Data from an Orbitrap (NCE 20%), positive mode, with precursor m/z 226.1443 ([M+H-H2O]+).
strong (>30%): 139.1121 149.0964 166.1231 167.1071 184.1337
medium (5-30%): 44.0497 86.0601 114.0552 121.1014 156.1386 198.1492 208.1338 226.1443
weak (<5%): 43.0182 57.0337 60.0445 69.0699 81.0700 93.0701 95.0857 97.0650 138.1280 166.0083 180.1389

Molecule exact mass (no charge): 243.1471
Any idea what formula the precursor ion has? C12H20NO3+
Candidate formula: C12H21NO4
Number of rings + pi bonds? 3
Give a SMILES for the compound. CC(=O)NC(C)C(=O)CCCCC(C)C(=O)O
